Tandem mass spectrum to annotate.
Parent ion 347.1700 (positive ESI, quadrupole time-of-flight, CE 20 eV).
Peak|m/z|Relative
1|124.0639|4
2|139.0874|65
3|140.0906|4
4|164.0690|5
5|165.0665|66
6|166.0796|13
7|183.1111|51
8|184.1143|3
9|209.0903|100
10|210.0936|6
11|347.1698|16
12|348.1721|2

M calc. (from [M+H]+): 347.1700 - 1.0073 = 346.1627 Da
Entry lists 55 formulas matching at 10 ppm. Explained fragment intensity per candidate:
C10H19FN10O3 +0.5 ppm, 99%
C11H23N8O3P -1.0 ppm, 99%
C8H21F3N10S +1.1 ppm, 99%
C15H21F3N4O2 +3.1 ppm, 98%
Tied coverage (C15H21F3N4O2 / C10H19FN10O3). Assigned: C15H21F3N4O2 | +3.1 ppm | RDBE 6
Working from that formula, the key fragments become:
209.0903 C8H12F3N2O+, loss of C7H10N2O
183.1111 C7H14F3N2+, loss of C8H8N2O2
165.0665 C8H9N2O2+, loss of C7H13F3N2
164.0690 C7H9F3N+, loss of C8H13N3O2
The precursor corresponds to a C15H21F3N4O2 species with structure Cc1cnc(OC)c(NC(=O)NCC2CCN(CC(F)(F)F)C2)c1.
